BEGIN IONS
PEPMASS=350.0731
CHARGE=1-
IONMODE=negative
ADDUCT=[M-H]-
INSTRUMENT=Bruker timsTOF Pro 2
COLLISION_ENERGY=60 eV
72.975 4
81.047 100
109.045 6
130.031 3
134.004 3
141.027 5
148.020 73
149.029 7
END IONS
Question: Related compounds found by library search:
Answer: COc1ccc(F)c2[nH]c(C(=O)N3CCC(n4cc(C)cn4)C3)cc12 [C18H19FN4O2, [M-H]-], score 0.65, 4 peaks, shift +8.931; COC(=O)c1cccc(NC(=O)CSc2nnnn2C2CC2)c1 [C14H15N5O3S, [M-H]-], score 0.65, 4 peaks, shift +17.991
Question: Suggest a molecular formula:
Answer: C14H14FN5O3S
Question: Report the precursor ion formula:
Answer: C14H13FN5O3S-
Question: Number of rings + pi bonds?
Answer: 10
Question: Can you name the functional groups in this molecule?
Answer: ester, amide, methoxy, thioether, benzene ring, aryl fluoride
Question: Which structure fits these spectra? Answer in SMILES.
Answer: COC(=O)c1cc(NC(=O)CSc2nnnn2C2CC2)ccc1F
